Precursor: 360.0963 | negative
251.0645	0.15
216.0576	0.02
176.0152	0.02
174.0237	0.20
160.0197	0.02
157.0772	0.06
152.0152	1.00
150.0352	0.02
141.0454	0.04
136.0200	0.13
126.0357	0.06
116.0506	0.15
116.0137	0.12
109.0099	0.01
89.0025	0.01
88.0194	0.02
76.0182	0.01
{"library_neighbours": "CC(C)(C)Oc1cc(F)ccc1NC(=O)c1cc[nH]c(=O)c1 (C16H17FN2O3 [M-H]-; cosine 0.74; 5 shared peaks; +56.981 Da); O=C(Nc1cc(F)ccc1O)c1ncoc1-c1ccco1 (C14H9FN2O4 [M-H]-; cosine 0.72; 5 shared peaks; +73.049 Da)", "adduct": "[M-H]-", "formula": "C18H14F3N3O2", "smiles": "Cc1nn(-c2ccccc2)cc1C(=O)Nc1ccc(F)cc1OC(F)F", "instrument": "Bruker timsTOF Pro 2", "collision_energy": "60 eV", "ccs": "181.6"}
